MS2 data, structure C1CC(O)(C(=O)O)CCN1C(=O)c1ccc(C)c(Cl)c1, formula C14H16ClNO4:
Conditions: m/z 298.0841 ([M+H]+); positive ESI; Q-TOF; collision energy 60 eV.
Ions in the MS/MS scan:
125.016  100
89.039  28
153.012  18
99.000  17
CCS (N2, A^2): 167.8
